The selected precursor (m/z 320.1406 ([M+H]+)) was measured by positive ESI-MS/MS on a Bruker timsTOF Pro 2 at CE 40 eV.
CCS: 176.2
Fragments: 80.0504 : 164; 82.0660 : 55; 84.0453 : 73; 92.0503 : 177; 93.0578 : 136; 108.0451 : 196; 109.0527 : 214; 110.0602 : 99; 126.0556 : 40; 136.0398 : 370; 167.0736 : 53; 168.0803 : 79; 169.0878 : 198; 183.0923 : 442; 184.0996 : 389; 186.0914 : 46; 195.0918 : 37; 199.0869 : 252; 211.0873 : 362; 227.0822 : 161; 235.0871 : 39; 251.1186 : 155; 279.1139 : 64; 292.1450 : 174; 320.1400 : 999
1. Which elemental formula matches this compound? C19H17N3O2
2. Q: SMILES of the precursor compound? Cn1ccc(C(=O)Nc2ccc(Cc3ccncc3)cc2)cc1=O
